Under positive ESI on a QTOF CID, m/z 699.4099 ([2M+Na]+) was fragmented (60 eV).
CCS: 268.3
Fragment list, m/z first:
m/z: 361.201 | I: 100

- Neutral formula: C20H26N4O
